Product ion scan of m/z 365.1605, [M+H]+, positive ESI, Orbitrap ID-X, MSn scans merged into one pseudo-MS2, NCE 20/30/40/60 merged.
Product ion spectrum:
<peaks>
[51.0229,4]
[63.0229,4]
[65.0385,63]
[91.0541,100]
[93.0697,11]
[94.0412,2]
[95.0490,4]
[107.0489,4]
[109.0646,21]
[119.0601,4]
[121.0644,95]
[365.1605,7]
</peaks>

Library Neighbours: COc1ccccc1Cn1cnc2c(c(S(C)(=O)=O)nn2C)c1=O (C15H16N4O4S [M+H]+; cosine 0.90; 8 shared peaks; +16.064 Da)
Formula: C20H20N4O3
Fragments: 121.0644 C8H9O+; 109.0646 C7H9O+; 93.0697 C7H9+; 91.0541 C7H7+; 65.0385 C5H5+
Smiles: c1cc2c(cc1C(=O)N1CCNC(=O)C1)ncn2Cc1ccccc1OC
Name: 4-{1-[(2-methoxyphenyl)methyl]-1H-1,3-benzodiazole-5-carbonyl}piperazin-2-one
